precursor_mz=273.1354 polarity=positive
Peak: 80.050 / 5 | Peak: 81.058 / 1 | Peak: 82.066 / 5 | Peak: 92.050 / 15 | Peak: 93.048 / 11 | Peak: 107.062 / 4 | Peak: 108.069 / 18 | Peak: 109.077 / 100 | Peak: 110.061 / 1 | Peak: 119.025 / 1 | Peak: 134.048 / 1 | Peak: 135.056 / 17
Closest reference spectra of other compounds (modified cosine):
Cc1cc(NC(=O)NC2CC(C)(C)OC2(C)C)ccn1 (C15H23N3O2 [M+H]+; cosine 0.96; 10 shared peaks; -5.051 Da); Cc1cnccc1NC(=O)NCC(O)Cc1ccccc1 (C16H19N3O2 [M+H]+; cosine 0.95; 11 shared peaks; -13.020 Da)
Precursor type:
[M+H]+
Possible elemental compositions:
C9H19F3N4S (-0.5 ppm), C14H16N4O2 (+2.9 ppm), C6H21ClN8S (-6.3 ppm), C9H22FN2O4P (-7.3 ppm); 19 CHNOPSFCl formulas within 10 ppm
Elemental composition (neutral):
C14H16N4O2
Which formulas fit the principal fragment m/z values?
135.056 C7H7N2O+, 109.077 C6H9N2+, 108.069 C6H8N2+, 107.062 C6H7N2+, 92.050 C6H6N+, 82.066 C5H8N+, 80.050 C5H6N+
Neutral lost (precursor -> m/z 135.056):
C7H10N2O
Inferred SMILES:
COc1ncccc1CNC(=O)Nc1ccncc1C
Chemical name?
3-[(2-methoxypyridin-3-yl)methyl]-1-(3-methylpyridin-4-yl)urea
Which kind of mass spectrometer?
Bruker timsTOF Pro 2
Which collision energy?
60 eV
Collision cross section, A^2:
169.2
